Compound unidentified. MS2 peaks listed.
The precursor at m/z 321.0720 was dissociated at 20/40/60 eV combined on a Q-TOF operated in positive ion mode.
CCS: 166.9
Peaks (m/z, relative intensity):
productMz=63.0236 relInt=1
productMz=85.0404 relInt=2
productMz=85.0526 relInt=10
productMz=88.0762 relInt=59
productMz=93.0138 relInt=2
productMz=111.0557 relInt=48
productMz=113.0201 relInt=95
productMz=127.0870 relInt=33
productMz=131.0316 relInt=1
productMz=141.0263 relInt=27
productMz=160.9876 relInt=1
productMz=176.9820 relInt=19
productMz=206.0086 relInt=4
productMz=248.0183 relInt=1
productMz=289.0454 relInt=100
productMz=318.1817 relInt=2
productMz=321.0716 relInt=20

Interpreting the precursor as [M+H]+ gives M = 321.0720 - 1.0073, i.e. 320.0647 Da.
Elemental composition C12H14F2N2O4S (+1.5 ppm, RDBE 6), picked from 92 formulas within 10 ppm.
So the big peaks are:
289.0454 C11H11F2N2O3S+, loss of methanol (CH4O)
176.9820 C6H3F2O2S+, loss of C6H12N2O2
127.0870 C6H11N2O+, loss of C6H4F2O3S
113.0201 C6H3F2+, loss of C6H12N2O4S
111.0557 C5H7N2O+, loss of C7H8F2O3S
88.0762 C4H10NO+, loss of C8H5F2NO3S
85.0526 C4H7NO+, loss of C8H8F2NO3S
Substructures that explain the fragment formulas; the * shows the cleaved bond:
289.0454 *CCN1CN(S(=O)(=O)c2ccc(F)c(F)c2)CC1=O
176.9820 *S(=O)(=O)c1ccc(F)c(F)c1
113.0201 *c1ccc(F)c(F)c1
111.0557 *CCN1CN(*)CC1=O
Final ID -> Fc1cc(S(=O)(=O)N2CC(=O)N(CCOC)C2)ccc1F | C12H14F2N2O4S
